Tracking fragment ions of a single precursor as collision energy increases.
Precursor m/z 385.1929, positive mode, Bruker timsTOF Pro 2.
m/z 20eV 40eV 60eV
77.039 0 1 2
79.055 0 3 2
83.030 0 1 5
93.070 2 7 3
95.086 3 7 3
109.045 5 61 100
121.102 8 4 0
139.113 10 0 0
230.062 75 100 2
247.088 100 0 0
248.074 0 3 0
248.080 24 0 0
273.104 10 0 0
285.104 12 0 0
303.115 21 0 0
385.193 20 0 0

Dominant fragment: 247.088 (C13H12FN2O2+) at low energy, 109.045 (C7H6F+) at high energy.
Q: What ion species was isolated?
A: [M+H]+
Q: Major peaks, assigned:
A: 303.115 C16H16FN2O3+, 285.104 C16H14FN2O2+, 273.104 C15H14FN2O2+, 247.088 C13H12FN2O2+, 230.062 C13H9FNO2+, 139.113 C9H15O+, 109.045 C7H6F+
Q: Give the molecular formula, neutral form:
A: C22H25FN2O3
Q: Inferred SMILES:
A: c1(OCc2ccccc2F)ncccc1C(=O)NC1CCOC2(CCCC2)C1
